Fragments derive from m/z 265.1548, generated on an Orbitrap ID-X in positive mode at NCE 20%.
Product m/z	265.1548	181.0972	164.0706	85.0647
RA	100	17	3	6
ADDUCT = [M+H]+
FORMULA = C14H20N2O3
SMILES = CC(C)c1cc(C(=O)NC2(C)CCOC2)cc(=O)[nH]1
